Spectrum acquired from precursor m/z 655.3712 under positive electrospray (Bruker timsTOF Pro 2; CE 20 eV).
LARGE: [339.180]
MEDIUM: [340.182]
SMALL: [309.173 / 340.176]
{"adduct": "[2M+Na]+", "formula": "C17H24N4O2"}
